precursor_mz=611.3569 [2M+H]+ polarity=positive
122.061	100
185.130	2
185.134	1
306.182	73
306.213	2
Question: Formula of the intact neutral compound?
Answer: C16H23N3O3
Question: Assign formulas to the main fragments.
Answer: 306.182 C16H24N3O3+, 122.061 C7H8NO+
Question: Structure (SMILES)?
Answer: CCc1[nH]ccc1C(=O)NC1CCC(=O)NC1C1CCCO1
Question: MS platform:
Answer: Bruker timsTOF Pro 2
Question: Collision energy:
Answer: 20/40/60 eV combined
Question: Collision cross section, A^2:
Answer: 258.9
